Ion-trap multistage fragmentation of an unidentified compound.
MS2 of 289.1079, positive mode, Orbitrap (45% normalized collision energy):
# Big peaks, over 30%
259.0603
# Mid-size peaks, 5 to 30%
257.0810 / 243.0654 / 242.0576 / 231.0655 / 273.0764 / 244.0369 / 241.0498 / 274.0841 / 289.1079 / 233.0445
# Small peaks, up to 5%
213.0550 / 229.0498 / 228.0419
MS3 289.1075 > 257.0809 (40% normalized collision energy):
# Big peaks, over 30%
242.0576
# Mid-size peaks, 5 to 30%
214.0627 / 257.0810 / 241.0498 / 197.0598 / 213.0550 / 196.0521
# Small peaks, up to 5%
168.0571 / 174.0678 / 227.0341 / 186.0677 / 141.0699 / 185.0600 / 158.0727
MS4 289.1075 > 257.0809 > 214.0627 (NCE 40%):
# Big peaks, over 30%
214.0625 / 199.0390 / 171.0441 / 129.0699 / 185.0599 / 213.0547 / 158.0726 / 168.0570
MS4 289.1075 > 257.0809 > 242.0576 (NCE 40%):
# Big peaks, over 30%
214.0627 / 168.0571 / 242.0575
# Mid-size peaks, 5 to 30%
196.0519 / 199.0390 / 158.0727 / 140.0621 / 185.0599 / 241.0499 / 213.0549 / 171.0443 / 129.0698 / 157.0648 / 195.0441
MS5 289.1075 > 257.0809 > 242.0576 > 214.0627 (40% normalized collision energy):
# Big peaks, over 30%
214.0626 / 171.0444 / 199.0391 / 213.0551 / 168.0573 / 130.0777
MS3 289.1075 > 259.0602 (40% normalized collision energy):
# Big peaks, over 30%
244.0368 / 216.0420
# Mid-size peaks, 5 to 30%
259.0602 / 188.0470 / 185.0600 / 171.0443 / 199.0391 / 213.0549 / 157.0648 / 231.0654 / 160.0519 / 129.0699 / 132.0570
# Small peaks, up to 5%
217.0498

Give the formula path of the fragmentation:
C16H17O5+ -(CH4O)-> C15H13O4+ -(C2H3O)-> C13H10O3+
C16H17O5+ -(CH4O)-> C15H13O4+ -(CH3)-> C14H10O4+ -(CO)-> C13H10O3+
C16H17O5+ -(C2H6)-> C14H11O5+
1. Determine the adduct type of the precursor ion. [M+H]+
2. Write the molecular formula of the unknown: C16H16O5
3. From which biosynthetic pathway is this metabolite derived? Shikimates and Phenylpropanoids; Coumarins; Pyranocoumarins
4. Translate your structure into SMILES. COc1c2c(c(OC)c3oc(=O)ccc13)OC(C)(C)C=C2
5. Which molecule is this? Racemosin
6. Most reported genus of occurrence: Atalantia
